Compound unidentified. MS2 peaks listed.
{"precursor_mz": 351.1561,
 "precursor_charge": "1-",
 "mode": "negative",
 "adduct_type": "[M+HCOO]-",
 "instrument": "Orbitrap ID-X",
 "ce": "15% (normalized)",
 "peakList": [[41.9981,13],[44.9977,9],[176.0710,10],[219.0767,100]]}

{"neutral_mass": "306.1580", "precursor_ion": "C17H23N2O6-", "formula": "C16H22N2O4", "smiles": "O(C(=O)NC(Cc1ccccc1)C(O)C(N)=O)C1CCCC1"}
